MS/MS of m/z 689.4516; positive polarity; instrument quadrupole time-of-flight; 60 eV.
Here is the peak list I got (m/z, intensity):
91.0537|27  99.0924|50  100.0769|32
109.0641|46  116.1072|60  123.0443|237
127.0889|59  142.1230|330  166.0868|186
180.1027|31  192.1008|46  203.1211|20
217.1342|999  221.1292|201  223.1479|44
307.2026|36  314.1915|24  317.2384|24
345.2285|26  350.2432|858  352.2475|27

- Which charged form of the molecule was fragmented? [2M+H]+
- What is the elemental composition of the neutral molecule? C19H28N4O2
- Top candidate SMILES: c1cc(N2CCN(CC)CC2)ccc1C(=O)N1CCCNC(=O)C1C
